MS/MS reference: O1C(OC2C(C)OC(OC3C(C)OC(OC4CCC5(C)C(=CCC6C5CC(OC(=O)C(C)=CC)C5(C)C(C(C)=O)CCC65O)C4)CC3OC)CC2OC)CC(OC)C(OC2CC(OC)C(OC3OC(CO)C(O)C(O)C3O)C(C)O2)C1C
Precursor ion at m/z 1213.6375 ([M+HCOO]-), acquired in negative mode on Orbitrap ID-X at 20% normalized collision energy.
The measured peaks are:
99.0448  1000 C5H7O2- / 161.0450  58 C6H9O5- / 113.0240  34 C5H5O3- / 101.0248  27
